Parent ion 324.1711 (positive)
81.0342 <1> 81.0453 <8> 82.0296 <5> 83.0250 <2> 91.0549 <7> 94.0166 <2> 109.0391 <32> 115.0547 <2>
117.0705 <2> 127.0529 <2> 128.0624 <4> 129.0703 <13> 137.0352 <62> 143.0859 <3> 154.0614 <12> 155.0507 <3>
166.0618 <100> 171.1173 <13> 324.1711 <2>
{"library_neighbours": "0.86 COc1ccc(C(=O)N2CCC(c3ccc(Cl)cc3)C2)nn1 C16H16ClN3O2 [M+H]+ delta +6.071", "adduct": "[M+H]+", "formula": "C19H21N3O2", "diagnostic_ions": "91.0549 = benzyl/tropylium", "smiles": "COc1ccc(C(=O)N2CC3(CCCC3)C2c2ccccc2)nn1", "instrument": "Bruker timsTOF Pro 2", "collision_energy": "stepped 20/40/60 eV", "ccs": "177.9"}
